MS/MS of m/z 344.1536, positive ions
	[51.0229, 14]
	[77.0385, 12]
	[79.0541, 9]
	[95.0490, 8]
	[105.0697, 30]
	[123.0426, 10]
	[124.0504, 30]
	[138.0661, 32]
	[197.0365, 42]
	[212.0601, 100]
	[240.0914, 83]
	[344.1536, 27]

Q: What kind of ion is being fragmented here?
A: [M+H]+
Q: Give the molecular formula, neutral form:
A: C17H21N5OS
Q: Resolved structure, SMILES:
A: CCn1c(SCCc2ccccc2)nnc1-c1cn(C)nc1OC
Q: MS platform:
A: Orbitrap ID-X, MSn scans merged into one pseudo-MS2
Q: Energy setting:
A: merged NCE 20/40/45/60
